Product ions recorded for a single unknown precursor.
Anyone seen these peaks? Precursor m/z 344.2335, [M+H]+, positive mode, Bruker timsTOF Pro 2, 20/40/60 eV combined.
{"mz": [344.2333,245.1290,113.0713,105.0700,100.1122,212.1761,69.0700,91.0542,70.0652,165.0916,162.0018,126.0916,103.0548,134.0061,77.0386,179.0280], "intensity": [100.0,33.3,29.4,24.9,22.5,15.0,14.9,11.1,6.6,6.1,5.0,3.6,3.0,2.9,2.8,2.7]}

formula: C20H29N3O2
smiles: CN(CC1CCC1)C(=O)NC1CCN(C(=O)CCc2ccccc2)C1
